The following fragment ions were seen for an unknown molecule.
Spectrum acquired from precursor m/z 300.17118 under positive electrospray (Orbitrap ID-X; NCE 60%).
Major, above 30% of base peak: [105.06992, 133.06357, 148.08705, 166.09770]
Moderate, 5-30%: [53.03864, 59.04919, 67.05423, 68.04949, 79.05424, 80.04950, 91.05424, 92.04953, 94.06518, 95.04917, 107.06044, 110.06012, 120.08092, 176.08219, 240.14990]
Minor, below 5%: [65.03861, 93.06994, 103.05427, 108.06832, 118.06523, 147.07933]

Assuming [M+H]+, what neutral mass results? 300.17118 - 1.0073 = 299.1639 Da.
Note: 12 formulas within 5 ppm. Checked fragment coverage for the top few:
C10H21N9S -0.5 ppm, 74%
C17H21N3O2 +1.8 ppm, 100%
C14H22FN3O3 -2.1 ppm, 93%
C15H26NO3P -3.8 ppm, 42%
C12H22ClN7 +4.6 ppm, 75%
The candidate C17H21N3O2 wins on explained fragment intensity; error +1.8 ppm, RDBE 9.
Explaining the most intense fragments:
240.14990 C15H18N3+, loss of C2H4O2
166.09770 C8H12N3O+, loss of C9H10O
148.08705 C8H10N3+, loss of C9H12O2
133.06357 C7H7N3+, loss of C10H15O2
107.06044 C6H7N2+, loss of C11H15NO2
105.06992 C8H9+, loss of C9H13N3O2
95.04917 C6H7O+, loss of C11H15N3O
79.05424 C6H7+, loss of C11H15N3O2
67.05423 C5H7+, loss of C12H15N3O2
Hence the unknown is C(=O)(OC)C1CCc2nnc(Cc3ccccc3C)n2CC1, corresponding to C17H21N3O2.
